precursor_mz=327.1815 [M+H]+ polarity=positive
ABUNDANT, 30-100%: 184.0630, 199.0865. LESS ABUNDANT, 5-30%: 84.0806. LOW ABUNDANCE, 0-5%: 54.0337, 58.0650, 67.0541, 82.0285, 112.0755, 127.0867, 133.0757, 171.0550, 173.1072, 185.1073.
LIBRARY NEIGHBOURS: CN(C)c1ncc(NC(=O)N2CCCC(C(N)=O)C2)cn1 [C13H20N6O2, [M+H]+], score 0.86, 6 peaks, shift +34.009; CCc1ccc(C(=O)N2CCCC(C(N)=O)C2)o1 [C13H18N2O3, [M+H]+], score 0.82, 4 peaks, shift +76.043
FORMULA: C18H22N4O2
SMILES: CCc1cc(NC(=O)N2CCCC(C(N)=O)C2)c2ccccc2n1
INSTRUMENT: Orbitrap ID-X
COLLISION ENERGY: 60% (normalized)
